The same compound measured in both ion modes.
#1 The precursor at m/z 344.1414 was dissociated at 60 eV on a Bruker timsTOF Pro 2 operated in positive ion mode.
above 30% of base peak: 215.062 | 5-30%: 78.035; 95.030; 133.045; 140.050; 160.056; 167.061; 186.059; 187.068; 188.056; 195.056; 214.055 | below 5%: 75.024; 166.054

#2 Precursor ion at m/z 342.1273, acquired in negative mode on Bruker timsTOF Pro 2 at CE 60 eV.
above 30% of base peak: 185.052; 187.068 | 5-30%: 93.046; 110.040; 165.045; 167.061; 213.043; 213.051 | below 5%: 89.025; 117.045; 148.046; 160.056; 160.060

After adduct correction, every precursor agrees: 343.1341 from 344.1414 as [M+H]+; 343.1346 from 342.1273 as [M-H]-.
Elemental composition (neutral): C18H18FN3O3
Fragment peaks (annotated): from the [M-H]- precursor, 187.068 C11H8FN2-, 185.052 C11H6FN2-, 167.061 C11H7N2-, 165.045 C11H5N2-, 93.046 C5H5N2-
Q: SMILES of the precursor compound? O=C(O)C1CCN(C(=O)c2cccnc2Nc2cccc(F)c2)CC1
